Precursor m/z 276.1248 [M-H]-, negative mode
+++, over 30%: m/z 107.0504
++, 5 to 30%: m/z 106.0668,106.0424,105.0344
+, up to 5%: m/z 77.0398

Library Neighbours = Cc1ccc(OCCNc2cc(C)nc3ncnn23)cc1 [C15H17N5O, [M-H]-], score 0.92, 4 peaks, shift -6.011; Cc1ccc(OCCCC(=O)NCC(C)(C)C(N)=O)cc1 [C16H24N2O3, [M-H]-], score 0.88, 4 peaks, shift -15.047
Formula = C15H19NO4
Rdbe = 7
Smiles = Cc1ccc(OCC(=O)N2CCC(C)(C(=O)O)C2)cc1
Instrument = Bruker timsTOF Pro 2
Collision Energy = 60 eV
